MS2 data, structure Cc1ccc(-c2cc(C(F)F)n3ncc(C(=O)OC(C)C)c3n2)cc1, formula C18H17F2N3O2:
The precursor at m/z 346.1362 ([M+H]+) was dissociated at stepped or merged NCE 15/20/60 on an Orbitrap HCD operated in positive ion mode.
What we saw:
[154.0647]=29;
[174.0711]=48;
[276.0944]=115 <C14H12F2N3O+>;
[286.0790]=98 <C15H10F2N3O+>;
[304.0891]=1000 <C15H12F2N3O2+>;
[346.1335]=34
